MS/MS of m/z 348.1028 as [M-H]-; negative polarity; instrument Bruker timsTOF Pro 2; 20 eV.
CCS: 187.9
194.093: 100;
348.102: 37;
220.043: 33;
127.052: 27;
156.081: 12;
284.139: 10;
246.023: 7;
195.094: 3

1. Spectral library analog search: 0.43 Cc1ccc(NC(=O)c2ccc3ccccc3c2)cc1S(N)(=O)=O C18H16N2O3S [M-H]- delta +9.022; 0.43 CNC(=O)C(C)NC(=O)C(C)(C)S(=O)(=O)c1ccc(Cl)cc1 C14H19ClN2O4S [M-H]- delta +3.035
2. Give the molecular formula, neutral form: C16H19N3O4S
3. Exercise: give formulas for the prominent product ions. 220.043 C11H10NO2S-; 194.093 C9H12N3O2-; 127.052 C5H7N2O2-
4. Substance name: N-ethyl-2-{[1-(4-methylbenzenesulfonyl)-1H-pyrrol-3-yl]formamido}acetamide
5. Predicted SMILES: c1cc(S(=O)(=O)n2ccc(C(=O)NCC(=O)NCC)c2)ccc1C
